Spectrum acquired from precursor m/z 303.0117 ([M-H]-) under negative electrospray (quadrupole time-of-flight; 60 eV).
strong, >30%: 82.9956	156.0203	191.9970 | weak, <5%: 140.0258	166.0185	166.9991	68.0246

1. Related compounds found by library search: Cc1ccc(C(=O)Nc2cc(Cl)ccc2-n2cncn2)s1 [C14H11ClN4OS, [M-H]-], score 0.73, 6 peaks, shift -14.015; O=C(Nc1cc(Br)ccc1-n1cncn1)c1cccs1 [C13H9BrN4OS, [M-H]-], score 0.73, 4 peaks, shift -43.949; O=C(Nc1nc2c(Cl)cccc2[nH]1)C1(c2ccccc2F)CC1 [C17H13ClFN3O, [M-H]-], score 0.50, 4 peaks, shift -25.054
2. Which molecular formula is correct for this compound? C13H9ClN4OS
3. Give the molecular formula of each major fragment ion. 140.0258 C8H2N3-, 82.9956 C4H3S-
4. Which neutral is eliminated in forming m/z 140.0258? C5H6ClNOS
5. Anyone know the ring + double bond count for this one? 11
6. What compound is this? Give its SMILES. O=C(Nc1cc(Cl)ccc1-n1cncn1)c1cccs1
